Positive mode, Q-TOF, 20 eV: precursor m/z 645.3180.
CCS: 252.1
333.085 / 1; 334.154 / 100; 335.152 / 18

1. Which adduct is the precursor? [2M+Na]+
2. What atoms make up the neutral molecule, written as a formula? C18H21N3O2
